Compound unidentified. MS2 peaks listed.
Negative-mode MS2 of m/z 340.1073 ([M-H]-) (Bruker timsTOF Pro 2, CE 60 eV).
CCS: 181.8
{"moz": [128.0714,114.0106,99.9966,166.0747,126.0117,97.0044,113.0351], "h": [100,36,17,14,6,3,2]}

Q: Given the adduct [M-H]-, what is the neutral mass? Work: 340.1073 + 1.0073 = 341.1146 Da.
Of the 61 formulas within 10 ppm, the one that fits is C15H20ClN3O4 (+1.0 ppm, RDBE 7).
Working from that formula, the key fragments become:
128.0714 C6H10NO2-, loss of C9H9ClN2O2
126.0117 C6H5ClN-, loss of C9H14N2O4
114.0106 C5H5ClN-, loss of C10H14N2O4
99.9966 C4H3ClN-, loss of C11H16N2O4
The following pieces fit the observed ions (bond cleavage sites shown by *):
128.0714 *N1CCC(C(=O)O)CC1
114.0106 *c1cc(Cl)cn1C
99.9966 *c1cc(Cl)cn1*
Here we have 1-{2-[1-(4-chloro-1-methyl-1H-pyrrol-2-yl)-N-methylformamido]acetyl}piperidine-4-carboxylic acid, C15H20ClN3O4, whose SMILES is N(C)(CC(=O)N1CCC(C(=O)O)CC1)C(=O)c1cc(Cl)cn1C.
